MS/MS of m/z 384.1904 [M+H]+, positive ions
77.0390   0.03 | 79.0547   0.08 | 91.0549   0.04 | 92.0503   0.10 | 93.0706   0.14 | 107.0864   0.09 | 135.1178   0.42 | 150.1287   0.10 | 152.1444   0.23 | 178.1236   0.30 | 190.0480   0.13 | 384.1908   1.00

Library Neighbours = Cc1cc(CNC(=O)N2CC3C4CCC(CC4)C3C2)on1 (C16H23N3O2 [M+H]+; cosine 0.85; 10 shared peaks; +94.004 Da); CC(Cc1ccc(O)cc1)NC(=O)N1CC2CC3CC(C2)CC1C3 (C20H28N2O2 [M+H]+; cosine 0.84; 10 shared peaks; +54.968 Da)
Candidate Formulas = C19H24F3N3O2 (+2.8 ppm), C16H31ClFN3O2S (+5.7 ppm), C19H30FN3S2 (-8.9 ppm); 68 CHNOPSFCl formulas within 10 ppm
Formula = C19H24F3N3O2
Fragments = 190.0480 C8H7F3NO+, 152.1444 C10H18N+, 79.0547 C6H7+, 77.0390 C6H5+
Name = N-{[2-(2,2,2-trifluoroethoxy)pyridin-3-yl]methyl}-4-azatricyclo[4.3.1.1,3,8]undecane-4-carboxamide
Smiles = O=C(NCc1cccnc1OCC(F)(F)F)N1CC2CC3CC(C2)CC1C3
Instrument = Bruker timsTOF Pro 2
Collision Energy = stepped 20/40/60 eV
Ccs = 186.4
